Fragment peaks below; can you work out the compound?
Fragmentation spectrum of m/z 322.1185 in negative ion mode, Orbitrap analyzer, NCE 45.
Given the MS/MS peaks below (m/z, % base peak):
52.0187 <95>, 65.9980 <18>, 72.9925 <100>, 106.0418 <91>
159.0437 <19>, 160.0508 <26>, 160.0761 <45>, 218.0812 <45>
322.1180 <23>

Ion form [M-H]-; neutral M computed as 322.1185 + 1.0073 = 323.1258.
Tolerance 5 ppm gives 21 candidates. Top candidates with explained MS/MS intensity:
C10H21N5O5S -1.7 ppm, 74%
C11H22N3O6P +3.6 ppm, 80%
C18H17N3O3 -3.8 ppm, 96%
C9H19FN7O3P -4.1 ppm, 94%
Looks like C18H17N3O3 is the answer: fragments fit, -3.8 ppm, RDBE 12.
Key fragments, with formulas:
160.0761 C10H10NO-, loss of C8H6N2O2
160.0508 C8H6N3O-, loss of C10H10O2
159.0437 C8H5N3O-, loss of C10H11O2
65.9980 C3NO-, loss of C15H16N2O2
52.0187 C3H2N-, loss of C15H14N2O3
Record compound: 3-(2-METHOXYPHENYL)-N-[3-(PYRIDIN-3-YL)-1,2-OXAZOL-5-YL]PROPANAMIDE [C18H17N3O3] COc1ccccc1CCC(=O)Nc1cc(-c2cccnc2)no1
